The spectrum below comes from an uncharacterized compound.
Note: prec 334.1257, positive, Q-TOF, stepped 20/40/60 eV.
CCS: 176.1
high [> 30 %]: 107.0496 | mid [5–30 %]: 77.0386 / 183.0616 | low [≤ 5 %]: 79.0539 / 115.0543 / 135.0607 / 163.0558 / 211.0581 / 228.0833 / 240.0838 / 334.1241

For [M+H]+ the neutral molecule weighs 334.1257 - 1.0073 = 333.1184.
Candidates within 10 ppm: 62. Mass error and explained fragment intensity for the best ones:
C13H15N7O4 -0.4 ppm, 100%
C15H18F3NO4 -1.1 ppm, 100%
C18H17F2NO3 +2.3 ppm, 100%
C14H16FN7S +3.7 ppm, 100%
Coverage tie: C18H17F2NO3 and C13H15N7O4. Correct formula C18H17F2NO3, mass error +2.3 ppm, RDBE 10.
Main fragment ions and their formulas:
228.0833 C11H12F2NO2+, loss of C7H6O
211.0581 C11H9F2O2+, loss of C7H9NO
183.0616 C10H9F2O+, loss of C8H9NO2
107.0496 C7H7O+, loss of C11H11F2NO2; hydroxybenzyl
77.0386 C6H5+, loss of C12H13F2NO3; phenyl
Correct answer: O=C(NCc1ccc(O)cc1)C1Cc2ccccc2OC1C(F)F with formula C18H17F2NO3
Without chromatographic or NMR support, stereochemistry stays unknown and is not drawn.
